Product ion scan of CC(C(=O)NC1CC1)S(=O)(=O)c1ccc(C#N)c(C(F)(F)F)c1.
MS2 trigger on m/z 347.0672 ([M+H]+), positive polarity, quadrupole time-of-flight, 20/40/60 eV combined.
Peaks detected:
tall [over 30%]	170.022 [C8H3F3N+], 217.989 [C8H3F3NOS+]
medium [5 to 30%]	113.084 [C6H11NO+], 189.994, 198.026, 233.984 [C8H3F3NO2S+], 290.010 [C11H7F3NO3S+], 347.068 [C14H14F3N2O3S+]
